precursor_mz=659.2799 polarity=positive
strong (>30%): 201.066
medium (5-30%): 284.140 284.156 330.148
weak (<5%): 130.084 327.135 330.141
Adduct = [2M+H]+
Formula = C17H19N3O4
Fragments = 284.140 C16H18N3O2+, 201.066 C11H9N2O2+
Smiles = COc1ccc(-c2cc(C(=O)N3CCC(C)(C(=O)O)C3)[nH]n2)cc1
Name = 1-[3-(4-methoxyphenyl)-1H-pyrazole-5-carbonyl]-3-methylpyrrolidine-3-carboxylic acid
Instrument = Bruker timsTOF Pro 2
Collision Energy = 60 eV
Ccs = 267.6
